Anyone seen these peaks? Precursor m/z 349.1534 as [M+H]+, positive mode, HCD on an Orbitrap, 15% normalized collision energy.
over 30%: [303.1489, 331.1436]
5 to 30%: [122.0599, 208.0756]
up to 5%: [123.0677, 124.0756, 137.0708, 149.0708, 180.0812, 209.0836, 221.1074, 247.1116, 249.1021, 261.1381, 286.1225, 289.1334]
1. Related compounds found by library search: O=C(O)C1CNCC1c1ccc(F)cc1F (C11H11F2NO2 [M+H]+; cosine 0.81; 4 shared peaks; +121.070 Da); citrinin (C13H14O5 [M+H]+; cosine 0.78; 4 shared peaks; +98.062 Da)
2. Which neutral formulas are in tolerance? C16H20F4N2O2 (+0.1 ppm), C9H20F4N8S (-1.9 ppm), C13H27ClF2N2O2S (+3.3 ppm), C21H20N2O3 (-3.6 ppm); 33 CHNOPSFCl formulas within 5 ppm
3. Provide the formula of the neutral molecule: C21H20N2O3
4. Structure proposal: CC(=NNC(=O)C(O)(c1ccccc1)c1ccccc1)c1ccc(C)o1
